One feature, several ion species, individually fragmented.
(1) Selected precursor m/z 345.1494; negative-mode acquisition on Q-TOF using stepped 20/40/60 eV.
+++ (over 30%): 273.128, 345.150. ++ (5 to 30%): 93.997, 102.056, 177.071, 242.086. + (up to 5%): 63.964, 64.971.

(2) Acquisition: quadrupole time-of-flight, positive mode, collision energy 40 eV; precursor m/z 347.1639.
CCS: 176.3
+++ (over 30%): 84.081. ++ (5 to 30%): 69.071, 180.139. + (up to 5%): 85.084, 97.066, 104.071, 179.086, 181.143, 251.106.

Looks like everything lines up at 346.1567 from 345.1494 as [M-H]-; 346.1566 from 347.1639 as [M+H]+ neutral.
{"formula": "C15H26N2O5S", "fragments": "from the [M-H]- precursor, 273.128 C12H21N2O3S-; 242.086 C11H16NO3S-; 102.056 C4H8NO2-; 93.997 CH4NO2S-", "smiles": "CN(CCC(=O)O)S(=O)(=O)C1CCCN(C(=O)C2CCCC2)C1", "name": "3-(N-methyl-1-cyclopentanecarbonylpiperidine-3-sulfonamido)propanoic acid"}
